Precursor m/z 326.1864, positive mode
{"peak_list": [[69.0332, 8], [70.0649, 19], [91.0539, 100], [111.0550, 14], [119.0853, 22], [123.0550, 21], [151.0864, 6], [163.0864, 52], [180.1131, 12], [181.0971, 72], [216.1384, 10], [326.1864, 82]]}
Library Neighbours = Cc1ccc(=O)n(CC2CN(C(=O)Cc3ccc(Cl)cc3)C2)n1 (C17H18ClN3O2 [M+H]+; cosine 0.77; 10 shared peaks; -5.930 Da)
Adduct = [M+H]+
Formula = C19H23N3O2
Smiles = CCC(C(=O)N1CC(Cn2nc(C)ccc2=O)C1)c1ccccc1
Instrument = Orbitrap ID-X
Collision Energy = NCE 20/30/60 merged
